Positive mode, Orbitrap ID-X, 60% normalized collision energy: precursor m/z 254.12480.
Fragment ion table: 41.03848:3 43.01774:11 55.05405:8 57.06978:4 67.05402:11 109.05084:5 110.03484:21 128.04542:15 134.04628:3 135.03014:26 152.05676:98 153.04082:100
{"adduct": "[M+H]+", "formula": "C10H15N5O3", "class": "Organoheterocyclic compounds / Imidazopyrimidines", "name": "Omaciclovir", "smiles": "Nc1nc(=O)c2ncn(CC(CO)CCO)c2[nH]1"}
